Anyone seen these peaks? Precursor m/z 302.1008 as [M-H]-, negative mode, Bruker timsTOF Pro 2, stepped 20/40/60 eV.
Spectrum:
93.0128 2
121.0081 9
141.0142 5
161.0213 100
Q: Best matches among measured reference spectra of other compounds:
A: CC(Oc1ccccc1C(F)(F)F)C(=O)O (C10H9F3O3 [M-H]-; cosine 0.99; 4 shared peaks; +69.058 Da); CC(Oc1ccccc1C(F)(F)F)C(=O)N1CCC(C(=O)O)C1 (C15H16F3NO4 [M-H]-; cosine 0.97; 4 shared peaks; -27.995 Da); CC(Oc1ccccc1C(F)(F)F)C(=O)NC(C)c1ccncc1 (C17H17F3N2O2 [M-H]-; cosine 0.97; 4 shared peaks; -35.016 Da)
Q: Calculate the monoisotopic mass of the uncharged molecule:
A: 303.1082
Q: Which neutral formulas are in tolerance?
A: C12H13N7O3 (+0.3 ppm), C14H16F3NO3 (-0.5 ppm), C11H18ClN5O3 (-5.7 ppm), C8H21N3O7S (-6.4 ppm), C9H23Cl2N5S (+9.7 ppm); 41 CHNOPSFCl formulas within 10 ppm
Q: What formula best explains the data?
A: C14H16F3NO3
Q: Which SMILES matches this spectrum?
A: O=C(NCCOc1cccc(C(F)(F)F)c1)C1(O)CCC1
